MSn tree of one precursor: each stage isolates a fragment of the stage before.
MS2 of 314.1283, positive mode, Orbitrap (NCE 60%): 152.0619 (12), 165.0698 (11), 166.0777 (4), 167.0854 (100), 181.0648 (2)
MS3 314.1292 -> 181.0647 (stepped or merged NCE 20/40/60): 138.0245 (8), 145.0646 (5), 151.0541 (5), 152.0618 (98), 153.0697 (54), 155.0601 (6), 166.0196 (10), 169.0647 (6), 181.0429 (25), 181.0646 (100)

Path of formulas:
C20H16N3O+ -(C7H7N3)-> C13H9O+
- Anyone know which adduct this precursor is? [M+H]+
- Assigned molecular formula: C20H15N3O
- Write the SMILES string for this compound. O=C(Cn1nnc2ccccc21)c1ccc(-c2ccccc2)cc1
